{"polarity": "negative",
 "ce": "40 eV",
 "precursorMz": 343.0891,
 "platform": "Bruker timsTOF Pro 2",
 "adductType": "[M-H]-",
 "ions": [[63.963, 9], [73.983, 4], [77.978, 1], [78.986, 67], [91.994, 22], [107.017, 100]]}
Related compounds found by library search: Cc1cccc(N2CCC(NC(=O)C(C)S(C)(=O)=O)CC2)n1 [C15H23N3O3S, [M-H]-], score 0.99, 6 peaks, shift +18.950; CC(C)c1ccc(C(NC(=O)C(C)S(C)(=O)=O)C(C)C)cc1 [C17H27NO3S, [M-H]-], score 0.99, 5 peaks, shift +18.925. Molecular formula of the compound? C15H21ClN2O3S. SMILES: CC(C(=O)NC1CCCN(c2ccccc2Cl)C1)S(C)(=O)=O.
